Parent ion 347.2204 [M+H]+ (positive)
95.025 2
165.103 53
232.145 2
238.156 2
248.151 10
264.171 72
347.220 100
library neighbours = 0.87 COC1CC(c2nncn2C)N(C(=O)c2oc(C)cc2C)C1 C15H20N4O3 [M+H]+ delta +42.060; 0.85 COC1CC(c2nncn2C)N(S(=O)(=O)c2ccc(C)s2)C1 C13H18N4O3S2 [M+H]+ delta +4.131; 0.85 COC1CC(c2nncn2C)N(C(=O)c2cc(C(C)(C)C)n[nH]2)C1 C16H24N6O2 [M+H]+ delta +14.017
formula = C17H26N6O2
groups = amide, methoxy, pyrrolidine, pyrazole
smiles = CCC(CC)n1ccc(C(=O)N2CC(OC)CC2c2nncn2C)n1
instrument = Bruker timsTOF Pro 2
collision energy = 20 eV
